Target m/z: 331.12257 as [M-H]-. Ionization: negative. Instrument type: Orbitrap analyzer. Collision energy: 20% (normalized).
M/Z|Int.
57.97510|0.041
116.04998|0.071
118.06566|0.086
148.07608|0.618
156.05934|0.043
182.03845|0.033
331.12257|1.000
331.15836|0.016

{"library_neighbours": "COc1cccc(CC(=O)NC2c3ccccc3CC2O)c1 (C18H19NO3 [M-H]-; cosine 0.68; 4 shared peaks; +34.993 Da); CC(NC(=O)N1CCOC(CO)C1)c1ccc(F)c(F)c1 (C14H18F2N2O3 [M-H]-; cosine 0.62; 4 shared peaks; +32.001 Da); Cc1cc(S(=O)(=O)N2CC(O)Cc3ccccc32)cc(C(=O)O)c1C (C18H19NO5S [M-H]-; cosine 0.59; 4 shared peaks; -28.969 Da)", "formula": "C16H20N4O2S", "smiles": "CCCCc1nnc(NC(=O)N2CC(CO)c3ccccc32)s1"}
